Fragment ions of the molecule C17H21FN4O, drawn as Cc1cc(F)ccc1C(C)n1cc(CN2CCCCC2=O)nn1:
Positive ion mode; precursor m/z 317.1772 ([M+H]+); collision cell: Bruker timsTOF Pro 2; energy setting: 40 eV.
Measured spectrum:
137.0766/100  117.0702/24  115.0548/21  125.1078/12  100.0762/11  153.1027/9  91.0549/8  181.1088/7  136.0764/6  135.0609/5  82.0657/5  109.0452/3  124.0763/2
